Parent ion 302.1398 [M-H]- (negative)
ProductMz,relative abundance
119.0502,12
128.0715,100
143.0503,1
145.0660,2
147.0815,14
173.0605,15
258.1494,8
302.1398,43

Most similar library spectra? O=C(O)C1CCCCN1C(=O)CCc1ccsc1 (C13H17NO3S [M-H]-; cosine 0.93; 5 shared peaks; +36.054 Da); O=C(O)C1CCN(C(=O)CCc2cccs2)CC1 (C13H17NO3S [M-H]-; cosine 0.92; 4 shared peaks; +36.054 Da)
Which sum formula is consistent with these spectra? C17H21NO4
Which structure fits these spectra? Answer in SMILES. O=C(O)C1CCCN(C(=O)C2CCCc3c(O)cccc32)C1
Instrument: Orbitrap ID-X
CE: NCE 20/30/60 merged
